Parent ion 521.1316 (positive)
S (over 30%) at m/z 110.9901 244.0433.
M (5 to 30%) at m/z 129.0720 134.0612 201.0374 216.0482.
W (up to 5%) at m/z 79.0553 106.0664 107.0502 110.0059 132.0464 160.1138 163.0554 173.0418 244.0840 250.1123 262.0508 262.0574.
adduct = [2M+H]+
formula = C13H12N2O2S
rdbe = 9
smiles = NC(=O)c1cccc(CNC(=O)c2cccs2)c1
instrument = Bruker timsTOF Pro 2
collision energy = 60 eV
ccs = 220.1
